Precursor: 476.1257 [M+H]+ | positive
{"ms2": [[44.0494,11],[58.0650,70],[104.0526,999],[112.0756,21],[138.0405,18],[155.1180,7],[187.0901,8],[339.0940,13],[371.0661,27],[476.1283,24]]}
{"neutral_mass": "475.1189", "formula": "C20H30ClN3O2S3", "fragments": "104.0526 C4H10NS+; 58.0650 C3H8N+", "name": "6H05", "smiles": "CN(C)CCSSCCNC(=O)C1CCN(C(=O)CSc2ccc(Cl)cc2)CC1", "instrument": "Orbitrap ID-X", "collision_energy": "NCE 30%"}
